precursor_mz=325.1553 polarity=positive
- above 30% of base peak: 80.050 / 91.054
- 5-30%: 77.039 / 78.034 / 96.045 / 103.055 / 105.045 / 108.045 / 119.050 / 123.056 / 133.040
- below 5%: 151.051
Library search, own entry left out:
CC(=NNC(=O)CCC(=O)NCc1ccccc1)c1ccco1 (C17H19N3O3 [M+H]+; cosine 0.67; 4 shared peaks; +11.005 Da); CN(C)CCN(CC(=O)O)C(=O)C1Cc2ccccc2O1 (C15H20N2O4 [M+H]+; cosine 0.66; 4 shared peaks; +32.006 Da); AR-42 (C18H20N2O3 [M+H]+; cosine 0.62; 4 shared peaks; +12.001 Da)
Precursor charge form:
[M+H]+
Suggest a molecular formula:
C19H20N2O3
Deduce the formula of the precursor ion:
C19H21N2O3+
What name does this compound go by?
N-{[2-(cyclopropylmethoxy)pyridin-4-yl]methyl}-2,3-dihydro-1-benzofuran-2-carboxamide
Any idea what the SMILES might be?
O=C(NCc1ccnc(OCC2CC2)c1)C1Cc2ccccc2O1
Which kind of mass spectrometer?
Bruker timsTOF Pro 2
Which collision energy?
60 eV
Collision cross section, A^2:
176.9
